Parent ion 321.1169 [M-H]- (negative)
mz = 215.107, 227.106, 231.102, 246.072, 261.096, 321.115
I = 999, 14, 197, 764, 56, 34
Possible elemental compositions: C17H22O4S (+0.9 ppm), C8H16F2N10S (-2.0 ppm), C12H23ClN4O2S (+3.6 ppm), C17H19FO5 (+7.8 ppm), C13H24ClN2O3P (+8.9 ppm); 52 CHNOPSFCl formulas within 10 ppm
Candidate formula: C17H22O4S
Structure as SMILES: Cc1cc2oc(=O)cc(CSCC(O)CO)c2cc1C(C)C
Instrument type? Bruker timsTOF Pro 2
CE: 20 eV
Collision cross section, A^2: 182.5
